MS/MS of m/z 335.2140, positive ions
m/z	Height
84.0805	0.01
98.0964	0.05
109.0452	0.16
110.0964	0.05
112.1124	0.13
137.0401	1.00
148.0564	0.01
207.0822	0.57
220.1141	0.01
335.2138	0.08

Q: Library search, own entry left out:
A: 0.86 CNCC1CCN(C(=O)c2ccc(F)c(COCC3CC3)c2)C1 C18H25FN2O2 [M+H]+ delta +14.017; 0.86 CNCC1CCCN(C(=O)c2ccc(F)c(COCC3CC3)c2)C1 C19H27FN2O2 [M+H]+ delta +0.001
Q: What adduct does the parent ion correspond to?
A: [M+H]+
Q: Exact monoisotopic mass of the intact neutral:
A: 334.2057
Q: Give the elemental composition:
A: C19H27FN2O2
Q: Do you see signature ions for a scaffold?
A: 109.0452 = fluorobenzyl
Q: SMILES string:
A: CN1CCCC(CNC(=O)c2ccc(F)c(COCC3CC3)c2)C1
Q: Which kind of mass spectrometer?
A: Bruker timsTOF Pro 2
Q: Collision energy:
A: 40 eV
Q: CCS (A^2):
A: 188.0
